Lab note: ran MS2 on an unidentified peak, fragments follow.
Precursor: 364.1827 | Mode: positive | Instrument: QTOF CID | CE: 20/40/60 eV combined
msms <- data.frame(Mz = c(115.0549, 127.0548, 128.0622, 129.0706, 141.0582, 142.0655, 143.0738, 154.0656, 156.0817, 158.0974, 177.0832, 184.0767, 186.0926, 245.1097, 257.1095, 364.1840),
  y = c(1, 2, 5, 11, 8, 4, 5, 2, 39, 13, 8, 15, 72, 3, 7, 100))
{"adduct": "[M+H]+", "neutral_mass": "363.1747", "precursor_ion": "C22H23FN3O+", "fragments": "186.0926 C12H12NO+, 184.0767 C12H10NO+, 177.0832 C10H10FN2+, 142.0655 C10H8N+", "formula": "C22H22FN3O", "rdbe": "13", "groups": "amide; aniline nitrogen; benzene ring; pyridine; piperazine; aryl fluoride", "smiles": "Cc1ccc2nc(C)c(C(=O)N3CCN(c4ccccc4F)CC3)cc2c1"}
